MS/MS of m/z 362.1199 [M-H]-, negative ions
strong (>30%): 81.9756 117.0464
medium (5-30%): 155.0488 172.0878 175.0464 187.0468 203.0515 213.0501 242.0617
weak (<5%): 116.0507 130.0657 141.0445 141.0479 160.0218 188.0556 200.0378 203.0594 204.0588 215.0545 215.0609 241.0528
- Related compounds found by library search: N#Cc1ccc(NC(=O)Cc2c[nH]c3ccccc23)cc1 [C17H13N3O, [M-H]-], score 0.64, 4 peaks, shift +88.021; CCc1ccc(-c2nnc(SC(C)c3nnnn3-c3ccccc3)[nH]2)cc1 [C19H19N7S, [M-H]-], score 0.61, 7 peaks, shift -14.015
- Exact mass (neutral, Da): 363.1266
- what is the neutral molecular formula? C18H17N7S
- What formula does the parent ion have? C18H16N7S-
- Ring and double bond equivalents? 14
- What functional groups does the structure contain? thioether, benzene ring
- Top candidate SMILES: CCc1ccc(-c2nc(SCc3nnnn3-c3ccccc3)n[nH]2)cc1
- MS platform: Bruker timsTOF Pro 2
- Which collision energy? 60 eV
- Collision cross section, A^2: 184.8
